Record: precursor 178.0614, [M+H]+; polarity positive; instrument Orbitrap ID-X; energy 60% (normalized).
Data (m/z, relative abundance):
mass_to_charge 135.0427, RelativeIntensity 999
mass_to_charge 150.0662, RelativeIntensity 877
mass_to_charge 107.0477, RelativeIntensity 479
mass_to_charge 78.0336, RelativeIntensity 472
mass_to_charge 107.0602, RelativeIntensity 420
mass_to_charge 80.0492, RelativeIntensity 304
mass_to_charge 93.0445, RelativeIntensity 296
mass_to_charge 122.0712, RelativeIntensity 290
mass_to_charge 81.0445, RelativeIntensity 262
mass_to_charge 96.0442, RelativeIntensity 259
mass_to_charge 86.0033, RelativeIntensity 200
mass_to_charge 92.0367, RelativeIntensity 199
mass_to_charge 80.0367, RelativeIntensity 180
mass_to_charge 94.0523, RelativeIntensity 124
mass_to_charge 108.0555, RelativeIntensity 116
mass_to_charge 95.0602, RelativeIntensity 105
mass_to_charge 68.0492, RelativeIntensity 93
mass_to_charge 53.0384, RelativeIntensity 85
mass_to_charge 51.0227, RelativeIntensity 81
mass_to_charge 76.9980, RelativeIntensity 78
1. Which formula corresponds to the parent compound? C8H7N3O2
2. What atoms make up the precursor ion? C8H8N3O2+
3. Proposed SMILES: Cn1c(C(=O)O)nc2ncccc21
